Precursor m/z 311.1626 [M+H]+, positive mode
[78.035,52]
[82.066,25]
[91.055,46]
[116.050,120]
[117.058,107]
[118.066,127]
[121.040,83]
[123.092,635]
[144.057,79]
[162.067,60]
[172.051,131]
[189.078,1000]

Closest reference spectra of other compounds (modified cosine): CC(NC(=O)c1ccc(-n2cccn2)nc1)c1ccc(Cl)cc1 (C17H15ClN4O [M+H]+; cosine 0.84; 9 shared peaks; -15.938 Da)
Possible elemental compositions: C12H26N2O5S (-3.0 ppm), C16H18N6O (+3.6 ppm), C14H28FO2PS (+7.0 ppm); 31 CHNOPSFCl formulas within 10 ppm
What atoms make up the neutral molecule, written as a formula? C16H18N6O
Which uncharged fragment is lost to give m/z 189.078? C7H10N2
What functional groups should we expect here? amide; pyridine; pyrazole
Inferred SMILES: Cc1n[nH]c(C)c1C(C)NC(=O)c1ccc(-n2cccn2)nc1
Which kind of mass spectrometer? Bruker timsTOF Pro 2
Energy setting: 40 eV
Collision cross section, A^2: 184.0
